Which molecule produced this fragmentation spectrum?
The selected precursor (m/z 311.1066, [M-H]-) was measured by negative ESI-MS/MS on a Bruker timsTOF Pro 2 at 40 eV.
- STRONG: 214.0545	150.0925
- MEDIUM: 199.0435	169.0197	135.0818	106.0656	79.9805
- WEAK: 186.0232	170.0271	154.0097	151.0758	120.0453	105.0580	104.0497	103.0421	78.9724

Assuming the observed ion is [M-H]-, M is 311.1066 + 1.0073 = 312.1139 Da.
Of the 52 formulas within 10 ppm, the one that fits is C14H20N2O4S (-1.6 ppm, RDBE 6).
Breaking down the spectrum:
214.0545 C9H12NO3S-, loss of C5H7NO
199.0435 C9H11O3S-, loss of C5H8N2O
169.0197 C7H7NO2S-, loss of C7H12NO2
135.0818 C9H11O-, loss of C5H8N2O3S
79.9805 H2NO2S-, loss of C14H17NO2
Candidate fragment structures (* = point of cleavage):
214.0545 *NS(=O)(=O)c1cccc(COCC)c1
199.0435 *S(=O)(=O)c1cccc(COCC)c1
169.0197 *Cc1cccc(S(=O)(=O)N*)c1
135.0818 *c1cccc(COCC)c1
Conclusion: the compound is CCOCc1cccc(S(=O)(=O)NC2CC(=O)N(C)C2)c1, formula C14H20N2O4S.
